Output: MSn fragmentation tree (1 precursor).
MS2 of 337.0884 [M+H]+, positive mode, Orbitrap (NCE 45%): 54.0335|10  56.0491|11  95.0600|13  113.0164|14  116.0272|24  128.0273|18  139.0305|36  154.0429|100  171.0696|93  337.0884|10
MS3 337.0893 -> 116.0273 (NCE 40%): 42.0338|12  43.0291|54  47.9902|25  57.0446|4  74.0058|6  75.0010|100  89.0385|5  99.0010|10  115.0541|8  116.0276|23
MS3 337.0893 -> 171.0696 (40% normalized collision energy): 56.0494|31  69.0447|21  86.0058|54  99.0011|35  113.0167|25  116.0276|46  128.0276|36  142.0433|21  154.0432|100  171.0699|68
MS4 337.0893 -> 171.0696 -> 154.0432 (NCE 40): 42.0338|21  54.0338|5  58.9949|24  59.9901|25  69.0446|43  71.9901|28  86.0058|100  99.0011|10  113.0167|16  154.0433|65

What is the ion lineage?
C15H18ClN4OS+ -(C12H12ClNO)-> C3H6N3S+
C15H18ClN4OS+ -(C9H7ClO)-> C6H11N4S+ -(H3N)-> C6H8N3S+
Question: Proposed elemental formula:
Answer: C15H17ClN4OS
Question: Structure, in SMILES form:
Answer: Cc1nnc(N2CC(NC(=O)CCc3cccc(Cl)c3)C2)s1
